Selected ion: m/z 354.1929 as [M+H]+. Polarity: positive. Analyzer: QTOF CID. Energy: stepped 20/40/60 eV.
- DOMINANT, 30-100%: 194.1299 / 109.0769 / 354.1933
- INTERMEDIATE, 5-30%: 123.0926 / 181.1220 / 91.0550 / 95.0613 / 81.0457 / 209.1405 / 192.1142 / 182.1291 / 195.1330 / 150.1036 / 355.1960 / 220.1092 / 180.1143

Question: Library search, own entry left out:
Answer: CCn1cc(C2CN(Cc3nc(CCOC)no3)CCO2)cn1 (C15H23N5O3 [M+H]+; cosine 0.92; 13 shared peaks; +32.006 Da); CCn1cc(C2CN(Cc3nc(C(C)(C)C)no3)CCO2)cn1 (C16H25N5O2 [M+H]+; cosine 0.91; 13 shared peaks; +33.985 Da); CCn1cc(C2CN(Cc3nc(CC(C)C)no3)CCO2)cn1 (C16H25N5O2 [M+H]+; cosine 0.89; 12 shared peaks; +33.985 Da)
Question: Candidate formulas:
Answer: C19H23N5O2 (+1.3 ppm), C19H31NOS2 (+2.6 ppm), C18H28ClN3O2 (-3.9 ppm), C17H22F3N5 (+8.2 ppm), C19H28FNO2S (+8.9 ppm); 34 CHNOPSFCl formulas within 10 ppm
Question: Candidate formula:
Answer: C19H23N5O2
Question: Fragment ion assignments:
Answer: 194.1299 C10H16N3O+, 123.0926 C7H11N2+, 109.0769 C6H9N2+
Question: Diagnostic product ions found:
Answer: 91.0550 = benzyl/tropylium
Question: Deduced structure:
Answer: CCn1cc(C2CN(Cc3nc(Cc4ccccc4)no3)CCO2)cn1
